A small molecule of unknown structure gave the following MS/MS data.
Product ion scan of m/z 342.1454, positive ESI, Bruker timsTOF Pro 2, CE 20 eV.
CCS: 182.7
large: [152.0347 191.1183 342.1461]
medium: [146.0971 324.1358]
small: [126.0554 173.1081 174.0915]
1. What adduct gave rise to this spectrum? [M+H]+
2. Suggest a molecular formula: C18H19N3O4
3. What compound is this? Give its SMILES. COc1cc(=O)[nH]cc1C(=O)NC1CCCN(c2ccccc2)C1=O
